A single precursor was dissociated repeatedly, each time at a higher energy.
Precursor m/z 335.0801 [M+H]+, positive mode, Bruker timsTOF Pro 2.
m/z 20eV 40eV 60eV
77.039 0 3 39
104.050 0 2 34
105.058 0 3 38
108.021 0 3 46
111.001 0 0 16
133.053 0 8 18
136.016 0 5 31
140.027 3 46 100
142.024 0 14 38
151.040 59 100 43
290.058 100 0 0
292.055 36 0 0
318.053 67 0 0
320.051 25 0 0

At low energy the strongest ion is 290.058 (C15H13ClNO3+), but at high energy 140.027 (C7H7ClN+) outgrows it.
FRAGMENTS	318.053 C16H13ClNO4+, 290.058 C15H13ClNO3+, 151.040 C8H7O3+, 140.027 C7H7ClN+, 111.001 C6H4Cl+, 105.058 C7H7N+, 104.050 C7H6N+, 77.039 C6H5+
FORMULA	C16H15ClN2O4
SMILES	COc1cccc(C(N)=O)c1OCC(=O)Nc1ccc(Cl)cc1
